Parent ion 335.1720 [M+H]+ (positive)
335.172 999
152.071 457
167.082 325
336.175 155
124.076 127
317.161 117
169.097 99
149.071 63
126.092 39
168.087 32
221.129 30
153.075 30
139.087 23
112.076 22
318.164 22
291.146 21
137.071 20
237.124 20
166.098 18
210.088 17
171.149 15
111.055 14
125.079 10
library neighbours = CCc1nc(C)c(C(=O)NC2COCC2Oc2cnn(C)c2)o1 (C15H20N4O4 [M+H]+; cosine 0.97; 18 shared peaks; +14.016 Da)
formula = C16H22N4O4
precursor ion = C16H23N4O4+
fragments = 317.161 C16H21N4O3+, 221.129 C12H17N2O2+, 169.097 C8H13N2O2+, 167.082 C8H11N2O2+, 152.071 C8H10NO2+, 149.071 C8H9N2O+, 126.092 C7H12NO+, 124.076 C7H10NO+
smiles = Cc1nc(C(C)C)oc1C(=O)NC1COCC1Oc1cnn(C)c1
instrument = Bruker timsTOF Pro 2
collision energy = 20 eV
ccs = 181.1
